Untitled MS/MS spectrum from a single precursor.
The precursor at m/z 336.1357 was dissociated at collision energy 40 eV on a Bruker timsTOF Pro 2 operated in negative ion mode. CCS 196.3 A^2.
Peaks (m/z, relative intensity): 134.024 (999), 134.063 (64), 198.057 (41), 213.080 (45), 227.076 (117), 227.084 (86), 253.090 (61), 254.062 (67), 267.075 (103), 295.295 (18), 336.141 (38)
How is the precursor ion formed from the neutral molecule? [M-H]-
Formula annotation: C19H19N3O3
Assigned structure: CC(=O)Nc1ccc(C(=O)Nc2cccc(OCCCC#N)c2)cc1
What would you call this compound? N-[3-(3-cyanopropoxy)phenyl]-4-acetamidobenzamide
